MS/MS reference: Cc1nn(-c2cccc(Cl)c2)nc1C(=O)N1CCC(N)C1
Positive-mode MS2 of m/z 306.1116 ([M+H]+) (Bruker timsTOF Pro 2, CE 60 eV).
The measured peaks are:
strong (>30%): 151.007 123.996 115.030 111.001 [C6H4Cl+] 99.001
medium (5-30%): 220.029 [C10H7ClN3O+] 123.001 116.037
